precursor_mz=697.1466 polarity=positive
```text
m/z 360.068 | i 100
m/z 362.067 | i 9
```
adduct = [2M+Na]+
formula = C16H16FNO4S
instrument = Bruker timsTOF Pro 2
collision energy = stepped 20/40/60 eV
ccs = 267.9
